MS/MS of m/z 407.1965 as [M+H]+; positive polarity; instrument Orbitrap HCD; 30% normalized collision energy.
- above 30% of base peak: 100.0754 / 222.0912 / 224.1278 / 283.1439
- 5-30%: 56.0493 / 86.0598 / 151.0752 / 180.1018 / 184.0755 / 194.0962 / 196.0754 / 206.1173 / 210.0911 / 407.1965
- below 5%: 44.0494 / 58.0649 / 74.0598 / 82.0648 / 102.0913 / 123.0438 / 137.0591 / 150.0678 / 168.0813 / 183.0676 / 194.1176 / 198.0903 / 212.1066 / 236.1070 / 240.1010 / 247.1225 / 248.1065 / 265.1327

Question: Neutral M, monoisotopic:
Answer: 406.1893
Question: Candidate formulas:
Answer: C24H26N2O4 (-0.1 ppm), C13H31FN4O7S (-1.3 ppm), C14H28Cl2N10 (+4.1 ppm), C13H28F2N4O8 (+4.2 ppm), C12H30N4O11 (-4.6 ppm); 56 CHNOPSFCl formulas within 5 ppm
Question: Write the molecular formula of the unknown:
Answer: C24H26N2O4
Question: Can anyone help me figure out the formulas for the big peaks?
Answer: 224.1278 C12H18NO3+, 222.0912 C15H12NO+, 100.0754 C5H10NO+
Question: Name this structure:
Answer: carvedilol
Question: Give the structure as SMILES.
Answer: COc1ccccc1OCCNCC(O)COc1cccc2[nH]c3ccccc3c12
